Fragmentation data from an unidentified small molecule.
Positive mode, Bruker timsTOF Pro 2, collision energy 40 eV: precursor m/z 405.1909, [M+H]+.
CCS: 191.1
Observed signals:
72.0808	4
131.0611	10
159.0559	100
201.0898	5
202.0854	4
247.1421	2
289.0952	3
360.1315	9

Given [M+H]+, one obtains M = 405.1909 - 1.0073 = 404.1836 Da.
Tolerance 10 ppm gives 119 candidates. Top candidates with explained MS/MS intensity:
C18H24F4N4O2 +0.2 ppm, 98%
C17H25N8O2P -0.5 ppm, 98%
C16H21FN10O2 +0.8 ppm, 100%
C23H24N4O3 -3.0 ppm, 100%
C21H23F3N4O +3.0 ppm, 100%
Fragments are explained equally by C21H23F3N4O and C23H24N4O3; identified formula C21H23F3N4O (+3.0 ppm, RDBE 11).
Explaining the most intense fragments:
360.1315 C19H17F3N3O+, loss of dimethylamine or ethylamine (C2H7N)
202.0854 C10H11F3N+, loss of C11H13N3O
159.0559 C9H7N2O+, loss of C12H17F3N2
72.0808 C4H10N+, loss of C17H14F3N3O
Matched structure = N-[2-(dimethylamino)ethyl]-2-{imidazo[1,2-a]pyridin-2-yl}-N-{[4-(trifluoromethyl)phenyl]methyl}acetamide, C21H23F3N4O, N(C)(C)CCN(Cc1ccc(C(F)(F)F)cc1)C(=O)Cc1cn2ccccc2n1
